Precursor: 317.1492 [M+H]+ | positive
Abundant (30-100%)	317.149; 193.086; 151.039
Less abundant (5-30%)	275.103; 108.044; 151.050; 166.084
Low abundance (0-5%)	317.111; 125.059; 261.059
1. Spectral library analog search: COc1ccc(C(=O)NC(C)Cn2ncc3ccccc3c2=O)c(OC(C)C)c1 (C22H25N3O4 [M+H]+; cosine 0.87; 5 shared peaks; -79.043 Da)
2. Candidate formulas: C17H20N2O4 (-1.2 ppm), C9H22ClFN6O3 (-2.1 ppm), C17H26ClFS (-2.7 ppm), C10H20N8O2S (-3.4 ppm), C12H23F3N2O2S (-4.1 ppm); 23 CHNOPSFCl formulas within 5 ppm
3. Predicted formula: C17H20N2O4
4. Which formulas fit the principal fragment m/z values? 275.103 C14H15N2O4+, 193.086 C11H13O3+, 151.050 C7H7N2O2+, 151.039 C8H7O3+, 108.044 C6H6NO+
5. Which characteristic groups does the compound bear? amide, methoxy, benzene ring, furan
6. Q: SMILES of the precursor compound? O(c1ccc(C(=O)NN=Cc2ccc(C)o2)cc1OC)C(C)C
7. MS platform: Orbitrap ID-X
8. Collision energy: NCE 20
